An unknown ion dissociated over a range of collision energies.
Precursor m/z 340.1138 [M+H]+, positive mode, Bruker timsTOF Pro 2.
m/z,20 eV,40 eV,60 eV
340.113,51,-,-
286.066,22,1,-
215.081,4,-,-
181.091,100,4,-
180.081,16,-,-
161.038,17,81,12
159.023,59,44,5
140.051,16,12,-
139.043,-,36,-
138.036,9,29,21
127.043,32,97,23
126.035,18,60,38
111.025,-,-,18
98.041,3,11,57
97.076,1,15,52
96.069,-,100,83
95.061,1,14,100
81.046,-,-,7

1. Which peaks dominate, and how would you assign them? 286.066 C11H13FN3O3S+, 180.081 C10H11FNO+, 161.038 C5H9N2O2S+, 140.051 C7H7FNO+, 138.036 C7H5FNO+, 126.035 C6H5FNO+, 111.025 C6H4FO+, 98.041 C5H5FN+
2. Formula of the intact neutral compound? C15H18FN3O3S
3. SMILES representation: c1cc(F)cc(NS(=O)(=O)c2c(C)n[nH]c2C)c1OCC1CC1
